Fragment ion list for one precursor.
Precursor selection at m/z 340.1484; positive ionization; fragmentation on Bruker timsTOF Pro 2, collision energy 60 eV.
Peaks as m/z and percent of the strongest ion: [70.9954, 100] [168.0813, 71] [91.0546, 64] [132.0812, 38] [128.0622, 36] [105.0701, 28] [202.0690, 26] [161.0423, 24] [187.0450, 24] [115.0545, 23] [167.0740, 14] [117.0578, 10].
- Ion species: [M+H]+
- Identify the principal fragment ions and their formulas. 202.0690 C12H12NS+, 105.0701 C8H9+, 91.0546 C7H7+
- Determine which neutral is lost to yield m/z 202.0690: C7H10N2O
- From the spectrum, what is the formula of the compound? C19H21N3OS
- Connectivity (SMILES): N#CC1(C(=O)NCc2csc(CCc3ccccc3)n2)CCCC1
